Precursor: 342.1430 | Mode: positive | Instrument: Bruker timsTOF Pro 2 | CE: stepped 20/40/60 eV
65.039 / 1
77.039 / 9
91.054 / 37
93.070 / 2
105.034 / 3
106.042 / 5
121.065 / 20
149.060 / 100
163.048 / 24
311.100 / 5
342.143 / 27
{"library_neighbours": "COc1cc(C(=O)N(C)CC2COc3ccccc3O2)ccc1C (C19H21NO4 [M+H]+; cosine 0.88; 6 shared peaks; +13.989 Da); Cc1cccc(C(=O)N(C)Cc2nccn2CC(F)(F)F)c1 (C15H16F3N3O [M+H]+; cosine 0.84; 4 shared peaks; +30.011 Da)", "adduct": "[M+H]+", "neutral_mass": "341.1351", "candidate_formulas": "C18H22ClF2NO (-0.2 ppm), C16H18F3N3O2 (+1.8 ppm), C9H15F4N9O (+6.3 ppm); 56 CHNOPSFCl formulas within 10 ppm", "formula": "C16H18F3N3O2", "smiles": "COc1cc(C(=O)N(C)Cc2nccn2CC(F)(F)F)ccc1C"}
